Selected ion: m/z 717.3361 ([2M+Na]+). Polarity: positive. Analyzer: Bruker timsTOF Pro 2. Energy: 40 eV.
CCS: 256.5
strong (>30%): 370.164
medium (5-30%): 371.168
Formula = C19H25NO5
